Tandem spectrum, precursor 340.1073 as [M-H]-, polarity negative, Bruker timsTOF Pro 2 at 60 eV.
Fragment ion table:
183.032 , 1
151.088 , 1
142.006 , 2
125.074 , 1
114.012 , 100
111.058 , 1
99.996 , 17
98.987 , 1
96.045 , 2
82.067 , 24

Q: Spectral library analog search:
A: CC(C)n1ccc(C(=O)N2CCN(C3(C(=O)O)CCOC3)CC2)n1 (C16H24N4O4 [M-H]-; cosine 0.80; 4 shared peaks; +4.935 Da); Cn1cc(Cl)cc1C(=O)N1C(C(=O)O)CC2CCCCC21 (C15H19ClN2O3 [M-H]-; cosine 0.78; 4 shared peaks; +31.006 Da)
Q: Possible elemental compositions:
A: C15H20ClN3O4 (+1.0 ppm), C13H24FNO4S2 (+4.4 ppm), C8H16F5N5O4 (+6.8 ppm), C12H24ClN3O4S (-8.9 ppm); 61 CHNOPSFCl formulas within 10 ppm
Q: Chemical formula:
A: C15H20ClN3O4
Q: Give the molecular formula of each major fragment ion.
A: 114.012 C5H5ClN-; 99.996 C4H3ClN-; 82.067 C5H8N-
Q: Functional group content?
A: carboxylic acid; amide; tertiary amine; piperazine; aryl chloride
Q: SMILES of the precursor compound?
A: C(=O)(c1cc(Cl)cn1C)N1CCN(C2(C(=O)O)CCOC2)CC1
